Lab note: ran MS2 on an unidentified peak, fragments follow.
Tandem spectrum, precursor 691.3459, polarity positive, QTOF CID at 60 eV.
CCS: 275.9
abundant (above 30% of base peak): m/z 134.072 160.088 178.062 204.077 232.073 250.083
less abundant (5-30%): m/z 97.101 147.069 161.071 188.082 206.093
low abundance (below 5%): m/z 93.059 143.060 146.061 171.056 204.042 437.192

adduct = [2M+H]+
formula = C18H23N3O4
name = 2-[(3-methylcyclohexyl)oxy]-N-[3-(5-oxo-4,5-dihydro-1,2,4-oxadiazol-3-yl)phenyl]propanamide
smiles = CC1CCCC(OC(C)C(=O)Nc2cccc(-c3noc(=O)[nH]3)c2)C1
